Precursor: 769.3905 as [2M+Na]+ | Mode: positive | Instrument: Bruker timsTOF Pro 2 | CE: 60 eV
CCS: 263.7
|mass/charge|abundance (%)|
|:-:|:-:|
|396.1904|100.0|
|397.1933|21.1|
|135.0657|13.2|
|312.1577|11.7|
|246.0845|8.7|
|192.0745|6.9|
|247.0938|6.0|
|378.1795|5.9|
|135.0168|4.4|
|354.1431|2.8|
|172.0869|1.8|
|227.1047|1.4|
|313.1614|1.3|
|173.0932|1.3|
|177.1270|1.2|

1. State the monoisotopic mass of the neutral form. 373.2002
2. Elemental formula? C20H27N3O4
3. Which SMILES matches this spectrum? Cc1ccc(C(C)C)c(OC(C)C(=O)N2CCOC(c3noc(C)n3)C2)c1
